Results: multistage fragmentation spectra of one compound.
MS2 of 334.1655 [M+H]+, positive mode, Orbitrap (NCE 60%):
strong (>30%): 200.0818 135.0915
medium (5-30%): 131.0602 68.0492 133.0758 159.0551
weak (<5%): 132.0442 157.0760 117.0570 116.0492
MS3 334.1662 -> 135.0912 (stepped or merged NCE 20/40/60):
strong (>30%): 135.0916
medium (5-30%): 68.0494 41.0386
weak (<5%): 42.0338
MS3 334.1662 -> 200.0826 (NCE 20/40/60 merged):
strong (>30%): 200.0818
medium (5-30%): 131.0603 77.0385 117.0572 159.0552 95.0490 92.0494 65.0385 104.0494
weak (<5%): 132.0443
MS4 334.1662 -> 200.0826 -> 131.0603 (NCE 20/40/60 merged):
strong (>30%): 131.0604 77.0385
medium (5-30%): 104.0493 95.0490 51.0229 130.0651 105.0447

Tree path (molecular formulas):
C19H20N5O+ -(C11H9N3O)-> C8H11N2+
C19H20N5O+ -(C8H10N2)-> C11H10N3O+ -(C3H3NO)-> C8H7N2+
FORMULA: C19H19N5O
SMILES: Cc1cc(C(=O)Nc2cc(C)nn2-c2ccccc2)nc(C2CC2)n1
